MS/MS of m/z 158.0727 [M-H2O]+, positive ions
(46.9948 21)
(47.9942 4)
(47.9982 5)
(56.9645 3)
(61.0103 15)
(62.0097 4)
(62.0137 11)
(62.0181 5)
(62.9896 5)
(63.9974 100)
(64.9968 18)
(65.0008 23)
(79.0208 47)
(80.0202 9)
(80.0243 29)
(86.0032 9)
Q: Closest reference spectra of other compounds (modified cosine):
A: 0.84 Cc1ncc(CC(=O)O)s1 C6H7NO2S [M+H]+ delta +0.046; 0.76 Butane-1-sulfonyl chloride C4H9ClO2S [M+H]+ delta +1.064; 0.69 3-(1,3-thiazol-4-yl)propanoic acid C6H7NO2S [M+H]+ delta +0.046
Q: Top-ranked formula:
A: C11H12O2
Q: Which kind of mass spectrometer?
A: Orbitrap ID-X
Q: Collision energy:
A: 60% (normalized)
